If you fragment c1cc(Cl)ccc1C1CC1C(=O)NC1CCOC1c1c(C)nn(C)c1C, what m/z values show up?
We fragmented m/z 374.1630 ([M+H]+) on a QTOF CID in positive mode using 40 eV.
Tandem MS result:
111.0923 10 C6H11N2+
115.0550 9 C9H7+
116.0621 5 C9H8+
125.0159 4 C7H6Cl+
143.0497 11 C10H7O+
144.0574 100
151.0314 8 C9H8Cl+
161.0158 4 C10H6Cl+
166.1345 6 C9H16N3+
178.1347 9 C10H16N3+
179.0262 41 C10H8ClO+
196.1449 18 C10H18N3O+
